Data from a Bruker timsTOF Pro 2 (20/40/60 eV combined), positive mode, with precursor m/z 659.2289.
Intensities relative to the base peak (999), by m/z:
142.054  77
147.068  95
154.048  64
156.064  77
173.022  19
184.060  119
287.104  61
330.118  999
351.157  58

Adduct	[2M+H]+
Formula	C13H14F3N5O2
Fragments	330.118 C13H15F3N5O2+; 154.048 C5H7F3NO+
Smiles	CN(CC(O)C(F)(F)F)C(=O)Cn1nnc(-c2ccccc2)n1
